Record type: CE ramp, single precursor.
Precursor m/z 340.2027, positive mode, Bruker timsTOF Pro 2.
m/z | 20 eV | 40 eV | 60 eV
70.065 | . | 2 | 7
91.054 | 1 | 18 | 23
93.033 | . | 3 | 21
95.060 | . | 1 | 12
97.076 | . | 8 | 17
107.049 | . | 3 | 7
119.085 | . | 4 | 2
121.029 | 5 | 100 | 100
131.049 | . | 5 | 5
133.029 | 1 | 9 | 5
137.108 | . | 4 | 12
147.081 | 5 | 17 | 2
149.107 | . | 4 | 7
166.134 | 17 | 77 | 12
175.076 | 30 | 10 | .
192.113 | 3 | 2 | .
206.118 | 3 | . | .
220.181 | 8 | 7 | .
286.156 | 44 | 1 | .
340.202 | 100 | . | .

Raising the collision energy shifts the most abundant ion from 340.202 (C20H26N3O2+) to 121.029 (C7H5O2+).
The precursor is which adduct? [M+H]+. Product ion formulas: 286.156 C16H20N3O2+; 175.076 C11H11O2+; 166.134 C9H16N3+; 147.081 C10H11O+; 137.108 C8H13N2+; 121.029 C7H5O2+; 97.076 C5H9N2+; 95.060 C5H7N2+. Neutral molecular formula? C20H25N3O2. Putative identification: 1-(2-cyclobutoxybenzoyl)-3-(5-methyl-1H-pyrazol-3-yl)piperidine. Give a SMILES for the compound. Cc1cc(C2CCCN(C(=O)c3ccccc3OC3CCC3)C2)n[nH]1.
